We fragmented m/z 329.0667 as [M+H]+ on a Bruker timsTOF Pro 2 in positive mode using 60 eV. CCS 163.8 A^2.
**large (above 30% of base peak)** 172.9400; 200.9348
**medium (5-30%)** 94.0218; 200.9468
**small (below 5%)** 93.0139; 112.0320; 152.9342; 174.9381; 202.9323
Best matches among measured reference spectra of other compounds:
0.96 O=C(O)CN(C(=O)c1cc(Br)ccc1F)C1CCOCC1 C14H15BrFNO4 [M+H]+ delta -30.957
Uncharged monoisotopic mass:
328.0587
Determine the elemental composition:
C14H18BrFN2O
Note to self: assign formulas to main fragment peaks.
200.9348 C7H3BrFO+, 172.9400 C6H3BrF+, 94.0218 C6H3F+
Hydrogen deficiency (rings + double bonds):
6
Structural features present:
amide; primary amine; benzene ring; piperidine; aryl fluoride; aryl bromide
Connectivity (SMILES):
CC(N)C1CCCN(C(=O)c2cc(F)ccc2Br)C1
Which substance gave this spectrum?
1-[1-(2-bromo-5-fluorobenzoyl)piperidin-3-yl]ethan-1-amine
